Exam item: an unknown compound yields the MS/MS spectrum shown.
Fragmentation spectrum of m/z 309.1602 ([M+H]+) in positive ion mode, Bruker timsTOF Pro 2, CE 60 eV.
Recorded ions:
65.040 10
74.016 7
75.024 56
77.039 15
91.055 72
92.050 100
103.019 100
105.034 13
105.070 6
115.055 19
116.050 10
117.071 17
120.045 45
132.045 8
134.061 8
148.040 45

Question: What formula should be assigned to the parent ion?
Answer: C19H21N2O2+
Question: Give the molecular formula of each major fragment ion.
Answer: 148.040 C8H6NO2+, 120.045 C7H6NO+, 117.071 C9H9+, 115.055 C9H7+, 103.019 C7H3O+, 92.050 C6H6N+, 91.055 C7H7+, 75.024 C6H3+
Question: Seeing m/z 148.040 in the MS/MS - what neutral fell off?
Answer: C11H15N
Question: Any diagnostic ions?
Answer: 105.034 = benzoyl; 91.055 = benzyl/tropylium; 77.039 = phenyl
Question: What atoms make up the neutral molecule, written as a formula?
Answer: C19H20N2O2
Question: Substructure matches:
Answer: amide, benzene ring, pyrrolidine
Question: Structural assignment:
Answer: NC(=O)c1cccc(C(=O)N2CCC(Cc3ccccc3)C2)c1
Question: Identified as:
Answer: 3-(3-benzylpyrrolidine-1-carbonyl)benzamide
